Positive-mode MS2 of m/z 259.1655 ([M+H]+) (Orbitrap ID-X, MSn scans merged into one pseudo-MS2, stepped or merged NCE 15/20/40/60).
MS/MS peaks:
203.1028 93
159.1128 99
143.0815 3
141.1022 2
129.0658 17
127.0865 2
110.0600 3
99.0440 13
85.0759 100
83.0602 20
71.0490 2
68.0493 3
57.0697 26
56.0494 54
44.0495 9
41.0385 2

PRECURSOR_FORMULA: C12H23N2O4+
Can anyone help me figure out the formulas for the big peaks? 203.1028 C8H15N2O4+, 159.1128 C7H15N2O2+, 129.0658 C5H9N2O2+, 99.0440 C5H7O2+, 85.0759 C4H9N2+, 83.0602 C4H7N2+, 57.0697 C4H9+, 56.0494 C3H6N+
Composition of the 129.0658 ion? C5H9N2O2+
Determine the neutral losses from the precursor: C4H8 (butene) to 203.1028, C5H8O2 (a Boc group, as isobutene + CO2) to 159.1128
Can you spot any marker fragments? 57.0697 = butyl cation
What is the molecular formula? C12H22N2O4
Propose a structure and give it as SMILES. COC(=O)CC1CN(C(=O)OC(C)(C)C)CCN1
